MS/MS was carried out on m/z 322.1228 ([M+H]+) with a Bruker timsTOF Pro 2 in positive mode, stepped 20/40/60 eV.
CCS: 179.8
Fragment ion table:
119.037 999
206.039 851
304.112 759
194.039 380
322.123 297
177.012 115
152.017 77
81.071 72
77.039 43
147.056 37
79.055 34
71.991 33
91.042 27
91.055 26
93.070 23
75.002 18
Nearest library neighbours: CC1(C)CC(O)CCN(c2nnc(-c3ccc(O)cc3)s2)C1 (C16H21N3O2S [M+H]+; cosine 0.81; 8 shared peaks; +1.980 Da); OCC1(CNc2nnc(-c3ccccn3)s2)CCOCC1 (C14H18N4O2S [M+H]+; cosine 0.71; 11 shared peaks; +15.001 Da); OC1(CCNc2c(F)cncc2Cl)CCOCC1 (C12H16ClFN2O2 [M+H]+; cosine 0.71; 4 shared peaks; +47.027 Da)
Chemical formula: C15H19N3O3S
Fragment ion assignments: 304.112 C15H18N3O2S+, 206.039 C9H8N3OS+, 194.039 C8H8N3OS+, 177.012 C8H5N2OS+, 81.071 C6H9+, 79.055 C6H7+, 77.039 C6H5+
Motif-indicating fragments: 77.039 = phenyl
Structure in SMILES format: c1cc(-c2nnc(NCCC3(O)CCOCC3)s2)ccc1O
